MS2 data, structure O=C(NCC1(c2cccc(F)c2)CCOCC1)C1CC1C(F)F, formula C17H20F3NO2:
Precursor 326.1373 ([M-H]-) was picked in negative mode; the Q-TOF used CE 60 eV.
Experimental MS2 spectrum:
- TALL (30-100%): 121.0477 [C5H7F2O-] / 135.0633 / 147.0605 [C10H8F-] / 159.0619 [C11H8F-] / 177.0717 [C11H10FO-]
- MEDIUM (5-30%): 95.0305 [C6H4F-] / 121.0436 / 139.0553 [C11H7-] / 145.0512 / 149.0758 [C10H10F-] / 161.0416 / 177.0759 / 179.0881 [C11H12FO-]
